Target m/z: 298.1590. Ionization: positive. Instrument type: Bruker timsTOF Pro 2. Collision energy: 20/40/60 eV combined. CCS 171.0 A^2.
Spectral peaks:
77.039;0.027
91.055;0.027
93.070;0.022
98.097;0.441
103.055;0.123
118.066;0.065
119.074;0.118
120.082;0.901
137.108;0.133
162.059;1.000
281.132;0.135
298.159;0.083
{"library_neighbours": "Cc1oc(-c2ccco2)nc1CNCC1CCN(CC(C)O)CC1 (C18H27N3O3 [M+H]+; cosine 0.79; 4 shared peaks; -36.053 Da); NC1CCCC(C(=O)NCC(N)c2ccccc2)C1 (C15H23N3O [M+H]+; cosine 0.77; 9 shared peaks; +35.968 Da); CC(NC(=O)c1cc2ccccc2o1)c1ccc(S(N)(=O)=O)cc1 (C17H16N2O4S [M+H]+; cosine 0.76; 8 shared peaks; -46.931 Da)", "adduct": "[M+H]+", "formula": "C14H23N3O2S", "fragments": "162.059 C6H12NO2S+, 120.082 C8H10N+, 98.097 C6H12N+", "diagnostic_ions": "91.055 = benzyl/tropylium; 77.039 = phenyl", "groups": "primary amine, secondary amine, sulfonamide, benzene ring, piperidine", "smiles": "NC(CNS(=O)(=O)CC1CCNCC1)c1ccccc1"}
